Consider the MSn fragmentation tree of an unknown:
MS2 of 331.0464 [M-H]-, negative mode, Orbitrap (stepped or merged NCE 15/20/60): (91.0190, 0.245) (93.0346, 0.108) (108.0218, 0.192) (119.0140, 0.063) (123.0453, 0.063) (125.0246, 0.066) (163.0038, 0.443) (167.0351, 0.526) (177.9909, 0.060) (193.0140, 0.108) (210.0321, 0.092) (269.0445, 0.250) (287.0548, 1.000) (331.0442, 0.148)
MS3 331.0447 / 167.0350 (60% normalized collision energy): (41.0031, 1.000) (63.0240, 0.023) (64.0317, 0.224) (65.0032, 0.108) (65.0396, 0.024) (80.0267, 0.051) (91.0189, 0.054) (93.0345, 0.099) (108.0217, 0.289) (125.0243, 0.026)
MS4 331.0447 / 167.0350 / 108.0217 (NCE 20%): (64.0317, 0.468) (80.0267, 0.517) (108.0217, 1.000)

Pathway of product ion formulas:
C16H11O8-, minus C8H4O4 gives C8H7O4-, minus C2H3O2 gives C6H4O2-
Q: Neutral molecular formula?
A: C16H12O8
Q: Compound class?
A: Benzophenones
Q: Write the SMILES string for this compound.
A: COC(=O)c1cc(O)c(C(=O)c2c(O)cccc2C(=O)O)c(O)c1
Q: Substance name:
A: 2-(2,6-dihydroxy-4-methoxycarbonylbenzoyl)-3-hydroxybenzoic acid
